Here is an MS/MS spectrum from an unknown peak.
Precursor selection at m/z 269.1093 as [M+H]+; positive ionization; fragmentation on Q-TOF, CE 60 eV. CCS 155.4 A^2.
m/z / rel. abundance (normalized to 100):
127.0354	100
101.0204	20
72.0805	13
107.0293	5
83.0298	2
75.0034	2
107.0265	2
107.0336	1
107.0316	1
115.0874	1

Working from [M+H]+: M = 269.1093 - 1.0073 = 268.1020 Da.
formula_candidates=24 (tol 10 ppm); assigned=C13H14F2N2O2; error=-1.2 ppm; rdbe=7
Assigned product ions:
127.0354 C7H5F2+, loss of C6H10N2O2
107.0293 C7H4F+, loss of C6H11FN2O2
101.0204 C5H3F2+, loss of C8H12N2O2
72.0805 C4H10N+, loss of C9H5F2NO2
Substructures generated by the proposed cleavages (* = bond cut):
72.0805 *NCC(=C)C
Confirmed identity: 1-(4,6-difluoro-2,3-dihydro-1-benzofuran-3-yl)-3-(2-methylprop-2-en-1-yl)urea, C13H14F2N2O2, Fc1cc(F)cc2c1C(NC(=O)NCC(=C)C)CO2
